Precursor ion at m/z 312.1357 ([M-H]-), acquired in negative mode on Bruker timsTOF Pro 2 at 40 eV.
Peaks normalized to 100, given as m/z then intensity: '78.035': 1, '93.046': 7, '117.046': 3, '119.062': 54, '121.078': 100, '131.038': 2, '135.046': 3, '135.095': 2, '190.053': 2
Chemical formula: C17H19N3O3
SMILES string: COC(=O)c1cccc(CNC(=O)c2[nH]nc3c2CCCC3)c1
What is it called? methyl 3-{[(4,5,6,7-tetrahydro-2H-indazol-3-yl)formamido]methyl}benzoate
